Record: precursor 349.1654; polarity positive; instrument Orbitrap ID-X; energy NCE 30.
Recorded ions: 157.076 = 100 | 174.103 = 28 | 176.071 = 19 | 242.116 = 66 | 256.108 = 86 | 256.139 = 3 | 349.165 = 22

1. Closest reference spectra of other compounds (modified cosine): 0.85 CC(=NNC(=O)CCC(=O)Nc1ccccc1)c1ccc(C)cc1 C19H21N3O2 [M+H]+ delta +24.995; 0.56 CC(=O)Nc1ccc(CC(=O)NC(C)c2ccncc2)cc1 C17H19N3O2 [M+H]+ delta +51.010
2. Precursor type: [M+H]+
3. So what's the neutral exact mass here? 348.1586
4. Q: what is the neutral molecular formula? C20H20N4O2
5. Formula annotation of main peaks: 256.108 C14H14N3O2+, 176.071 C10H10NO2+, 174.103 C10H12N3+, 157.076 C10H9N2+
6. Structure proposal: Cc1[nH]c2ccccc2c1C=NNC(=O)CCC(=O)Nc1ccccc1
